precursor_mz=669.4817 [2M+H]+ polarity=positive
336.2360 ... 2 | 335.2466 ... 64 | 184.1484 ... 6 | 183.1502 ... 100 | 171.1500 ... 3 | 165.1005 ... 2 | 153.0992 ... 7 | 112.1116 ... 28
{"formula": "C18H30N4O2", "fragments": "183.1502 C10H19N2O+; 112.1116 C7H14N+", "smiles": "CC1CCN(C(=O)C(C)NCC2CCOC2c2cnn(C)c2)CC1", "instrument": "Bruker timsTOF Pro 2", "collision_energy": "stepped 20/40/60 eV"}
